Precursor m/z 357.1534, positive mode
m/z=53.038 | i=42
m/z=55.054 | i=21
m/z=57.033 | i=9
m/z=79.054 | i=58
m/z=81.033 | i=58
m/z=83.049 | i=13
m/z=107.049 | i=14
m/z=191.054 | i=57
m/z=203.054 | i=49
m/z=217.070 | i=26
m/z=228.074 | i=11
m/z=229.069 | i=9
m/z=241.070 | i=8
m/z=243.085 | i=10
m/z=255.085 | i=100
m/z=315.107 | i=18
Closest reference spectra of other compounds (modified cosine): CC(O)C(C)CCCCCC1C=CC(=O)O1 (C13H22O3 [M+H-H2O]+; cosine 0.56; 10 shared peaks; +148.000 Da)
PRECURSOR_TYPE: [M+H]+
Formula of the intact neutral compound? C16H19F3N4O2
What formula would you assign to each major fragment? 255.085 C11H10F3N4+, 217.070 C8H8F3N4+, 203.054 C7H6F3N4+, 191.054 C6H6F3N4+, 81.033 C5H5O+, 79.054 C6H7+, 55.054 C4H7+, 53.038 C4H5+
Q: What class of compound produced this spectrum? Organonitrogen compounds / Amines
Putative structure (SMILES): CC1CCN1c1nc(N2CC3C(CC(=O)O)C3C2)cc(C(F)(F)F)n1
Exam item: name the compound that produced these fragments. Ketohexokinase inhibitor 1
MS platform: Orbitrap ID-X
CE: 60% (normalized)
